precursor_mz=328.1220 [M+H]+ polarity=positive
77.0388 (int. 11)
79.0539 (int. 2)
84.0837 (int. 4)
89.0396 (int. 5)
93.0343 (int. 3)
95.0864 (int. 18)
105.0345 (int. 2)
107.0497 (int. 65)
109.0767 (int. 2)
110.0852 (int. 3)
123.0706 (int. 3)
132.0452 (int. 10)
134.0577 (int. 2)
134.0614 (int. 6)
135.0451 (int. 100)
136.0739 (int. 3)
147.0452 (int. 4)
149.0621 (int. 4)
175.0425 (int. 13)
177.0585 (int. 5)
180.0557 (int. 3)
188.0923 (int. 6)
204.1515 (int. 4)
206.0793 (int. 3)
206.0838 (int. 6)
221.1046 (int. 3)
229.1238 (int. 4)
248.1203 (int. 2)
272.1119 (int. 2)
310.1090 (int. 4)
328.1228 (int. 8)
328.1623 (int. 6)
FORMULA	C15H21NO5S
FRAGMENTS	206.0838 C8H16NO3S+; 175.0425 C7H11O3S+; 135.0451 C8H7O2+; 134.0614 C8H8NO+; 132.0452 C8H6NO+; 107.0497 C7H7O+; 95.0864 C7H11+; 77.0388 C6H5+
DIAGNOSTIC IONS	77.0388 = phenyl
SMILES	O=C(O)c1ccc(CNS(=O)(=O)CCC2CCOCC2)cc1
NAME	4-{[2-(oxan-4-yl)ethanesulfonamido]methyl}benzoic acid
INSTRUMENT	Bruker timsTOF Pro 2
COLLISION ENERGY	20/40/60 eV combined
CCS	176.9
